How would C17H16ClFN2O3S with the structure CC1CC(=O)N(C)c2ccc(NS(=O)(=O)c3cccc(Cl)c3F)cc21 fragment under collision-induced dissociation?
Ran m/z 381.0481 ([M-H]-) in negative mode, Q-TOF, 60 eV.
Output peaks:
[128.9915,50%] [C6H3ClF-] [172.0629,6%] [174.0800,100%] [C10H10N2O-] [187.0883,20%] [189.1034,13%] [C11H13N2O-] [192.9519,8%] [203.0602,7%] [231.0565,6%]
[238.0294,7%] [239.0375,30%] [240.0584,6%] [245.0725,7%] [253.0530,7%] [266.0255,41%] [267.0322,21%] [280.0406,9%]
[281.0498,30%] [287.0385,16%] [302.0633,10%] [C16H13FNO2S-] [365.0181,7%] [C16H11ClFN2O3S-]
CCS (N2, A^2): 185.9
